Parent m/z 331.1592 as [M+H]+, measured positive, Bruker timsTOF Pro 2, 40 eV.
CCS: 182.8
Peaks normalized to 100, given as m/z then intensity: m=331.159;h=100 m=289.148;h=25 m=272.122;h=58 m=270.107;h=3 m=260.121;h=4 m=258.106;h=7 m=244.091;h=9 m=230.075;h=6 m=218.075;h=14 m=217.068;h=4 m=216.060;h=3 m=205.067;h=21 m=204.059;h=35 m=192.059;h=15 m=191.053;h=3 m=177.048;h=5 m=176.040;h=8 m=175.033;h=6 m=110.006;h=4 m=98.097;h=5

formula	C17H22N4OS
smiles	CC(=O)NCC1CCN(c2cc(C)nc(-c3cccs3)n2)CC1
